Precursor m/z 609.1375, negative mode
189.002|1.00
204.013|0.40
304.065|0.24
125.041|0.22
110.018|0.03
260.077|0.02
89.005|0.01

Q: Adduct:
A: [2M-H]-
Q: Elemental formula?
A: C12H16FNO5S
Q: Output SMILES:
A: COc1cc(S(=O)(=O)NC(C(=O)O)C(C)C)ccc1F
Q: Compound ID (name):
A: (2R)-2-(4-fluoro-3-methoxybenzenesulfonamido)-3-methylbutanoic acid
Q: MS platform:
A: Bruker timsTOF Pro 2
Q: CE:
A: 60 eV
Q: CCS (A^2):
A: 221.6
